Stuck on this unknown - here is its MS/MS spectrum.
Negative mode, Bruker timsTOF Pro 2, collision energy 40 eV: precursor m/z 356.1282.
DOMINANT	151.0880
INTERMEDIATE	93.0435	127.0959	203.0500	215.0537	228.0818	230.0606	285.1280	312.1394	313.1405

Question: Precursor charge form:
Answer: [M-H]-
Question: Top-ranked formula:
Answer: C15H23N3O5S
Question: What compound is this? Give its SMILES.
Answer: O1CCC(n2cc(S(=O)(=O)N3CCC(C(=O)O)C3CC)cn2)CC1
Question: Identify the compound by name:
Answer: 2-ethyl-1-{[1-(oxan-4-yl)-1H-pyrazol-4-yl]sulfonyl}pyrrolidine-3-carboxylic acid
